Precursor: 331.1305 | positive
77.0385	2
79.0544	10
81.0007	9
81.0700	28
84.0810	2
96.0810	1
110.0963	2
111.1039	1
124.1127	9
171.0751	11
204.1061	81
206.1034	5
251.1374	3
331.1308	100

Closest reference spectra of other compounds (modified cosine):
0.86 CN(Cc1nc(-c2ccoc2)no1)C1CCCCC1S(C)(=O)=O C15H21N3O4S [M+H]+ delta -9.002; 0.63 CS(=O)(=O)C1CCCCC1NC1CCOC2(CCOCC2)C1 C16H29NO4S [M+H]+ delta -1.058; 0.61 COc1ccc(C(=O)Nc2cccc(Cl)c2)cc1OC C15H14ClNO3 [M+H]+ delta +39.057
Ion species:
[M+H]+
Elemental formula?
C12H21F3N2O3S
Which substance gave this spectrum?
2-[(2-methanesulfonylcyclohexyl)(methyl)amino]-N-(2,2,2-trifluoroethyl)acetamide
Structure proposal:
CN(CC(=O)NCC(F)(F)F)C1CCCCC1S(C)(=O)=O
Instrument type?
Bruker timsTOF Pro 2
Energy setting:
stepped 20/40/60 eV
CCS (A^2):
168.7
